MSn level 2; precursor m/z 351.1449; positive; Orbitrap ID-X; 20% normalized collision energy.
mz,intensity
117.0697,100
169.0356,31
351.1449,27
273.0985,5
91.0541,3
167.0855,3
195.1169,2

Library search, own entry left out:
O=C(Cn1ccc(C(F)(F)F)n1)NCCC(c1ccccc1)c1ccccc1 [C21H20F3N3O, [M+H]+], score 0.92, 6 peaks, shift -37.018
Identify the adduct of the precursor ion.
[M+H]+
Which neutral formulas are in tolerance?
C19H18N4O3 (-0.8 ppm), C18H26Cl2F2 (-1.0 ppm), C16H27FO3S2 (-2.7 ppm); 37 CHNOPSFCl formulas within 5 ppm
Deduce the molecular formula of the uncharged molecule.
C19H18N4O3
Fragment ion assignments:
273.0985 C13H13N4O3+; 169.0356 C5H5N4O3+; 117.0697 C9H9+
Assigned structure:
O=C(NCCC(c1ccccc1)c1ccccc1)c1n[nH]c(=O)[nH]c1=O
